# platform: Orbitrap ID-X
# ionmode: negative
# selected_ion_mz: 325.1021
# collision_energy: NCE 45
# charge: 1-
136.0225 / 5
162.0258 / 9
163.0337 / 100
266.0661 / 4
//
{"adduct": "[M-H]-", "neutral_mass": "326.1089", "formula": "C18H18N2O2S", "name": "3-(4-methoxyphenyl)-N-(6-methyl-1,3-benzothiazol-2-yl)propanamide", "smiles": "COc1ccc(CCC(=O)Nc2nc3ccc(C)cc3s2)cc1"}
